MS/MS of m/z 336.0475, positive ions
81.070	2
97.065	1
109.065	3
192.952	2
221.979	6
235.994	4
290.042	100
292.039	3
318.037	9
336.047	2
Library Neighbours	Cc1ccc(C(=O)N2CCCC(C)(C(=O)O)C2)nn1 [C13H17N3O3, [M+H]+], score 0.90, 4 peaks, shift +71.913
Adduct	[M+H]+
Neutral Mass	335.0394
Formula	C13H15ClFNO4S
Precursor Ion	C13H16ClFNO4S+
Neutral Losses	H2O (water) to 318.037, CH2O2 (formic acid (or H2O + CO)) to 290.042
Smiles	CC1CCC(C(=O)O)CN1S(=O)(=O)c1cccc(Cl)c1F
Name	1-(3-chloro-2-fluorobenzenesulfonyl)-6-methylpiperidine-3-carboxylic acid
Instrument	Bruker timsTOF Pro 2
Collision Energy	20 eV
Ccs	163.4
